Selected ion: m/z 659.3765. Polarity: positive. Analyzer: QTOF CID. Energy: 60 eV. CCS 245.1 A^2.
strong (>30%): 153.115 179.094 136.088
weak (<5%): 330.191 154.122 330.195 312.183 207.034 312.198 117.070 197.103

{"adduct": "[2M+H]+", "formula": "C17H23N5O2", "fragments": "330.191 C17H24N5O2+; 179.094 C8H11N4O+; 153.115 C7H13N4+; 136.088 C7H10N3+", "name": "1-[(2S)-1-hydroxy-3-phenylpropan-2-yl]-3-({5H,6H,7H,8H-[1,2,4]triazolo[4,3-a]pyridin-3-yl}methyl)urea", "smiles": "O=C(NCc1nnc2n1CCCC2)NC(CO)Cc1ccccc1"}
